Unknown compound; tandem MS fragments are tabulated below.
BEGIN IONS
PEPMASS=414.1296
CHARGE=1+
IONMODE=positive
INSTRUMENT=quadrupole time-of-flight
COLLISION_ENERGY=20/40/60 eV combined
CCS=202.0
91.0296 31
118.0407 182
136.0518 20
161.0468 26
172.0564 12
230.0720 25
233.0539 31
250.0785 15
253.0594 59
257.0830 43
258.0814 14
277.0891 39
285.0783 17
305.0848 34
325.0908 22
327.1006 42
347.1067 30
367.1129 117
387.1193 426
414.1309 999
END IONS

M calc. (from [M+H]+): 414.1296 - 1.0073 = 413.1223 Da
Formula: C19H14F3N7O, +2.7 ppm, RDBE 15 (one of 181 candidates at 10 ppm).
Annotated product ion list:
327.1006 C18H11N6O+, loss of CH4F3N
305.0848 C17H10FN4O+, loss of C2H5F2N3
253.0594 C12H8F3N2O+, loss of C7H7N5
233.0539 C12H7F2N2O+, loss of C7H8FN5
91.0296 C5H3N2+, loss of C14H12F3N5O
Bond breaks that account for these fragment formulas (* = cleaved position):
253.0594 *C(=O)c1cnn(-c2ccccc2C)c1C(F)(F)F
91.0296 *Nc1ccc(*)nc1
Final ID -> Cc1ccccc1-n1ncc(C(=O)Nc2ccc(-n3cncn3)nc2)c1C(F)(F)F | C19H14F3N7O
